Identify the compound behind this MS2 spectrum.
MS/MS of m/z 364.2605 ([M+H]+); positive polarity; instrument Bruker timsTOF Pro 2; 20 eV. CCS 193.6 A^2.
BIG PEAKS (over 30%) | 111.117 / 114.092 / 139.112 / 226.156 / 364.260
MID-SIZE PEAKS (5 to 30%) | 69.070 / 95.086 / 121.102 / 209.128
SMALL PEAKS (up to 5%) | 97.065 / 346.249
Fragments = 226.156 C11H20N3O2+, 139.112 C9H15O+, 121.102 C9H13+, 114.092 C6H12NO+, 111.117 C8H15+
Formula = C20H33N3O3
Smiles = CC1CCCC(CC(=O)NC(c2nc(C(C)C)no2)C2CCOCC2)C1
